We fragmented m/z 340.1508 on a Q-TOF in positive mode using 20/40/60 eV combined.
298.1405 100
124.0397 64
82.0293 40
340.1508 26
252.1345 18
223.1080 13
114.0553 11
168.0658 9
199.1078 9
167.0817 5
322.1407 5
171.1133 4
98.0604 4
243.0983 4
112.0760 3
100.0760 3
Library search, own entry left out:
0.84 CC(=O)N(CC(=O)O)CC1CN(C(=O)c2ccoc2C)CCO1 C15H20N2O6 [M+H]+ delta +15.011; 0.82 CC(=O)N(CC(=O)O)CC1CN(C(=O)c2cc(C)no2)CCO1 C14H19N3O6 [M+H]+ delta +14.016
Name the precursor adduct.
[M+H]+
exact_mass_neutral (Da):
339.1430
Give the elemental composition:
C15H21N3O6
Key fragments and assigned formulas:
298.1405 C13H20N3O5+, 124.0397 C6H6NO2+, 82.0293 C4H4NO+
Which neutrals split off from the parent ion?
C2H2O (ketene) to 298.1405
Report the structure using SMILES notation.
CC(=O)N(CC(=O)O)CC1CN(C(=O)c2c(C)noc2C)CCO1
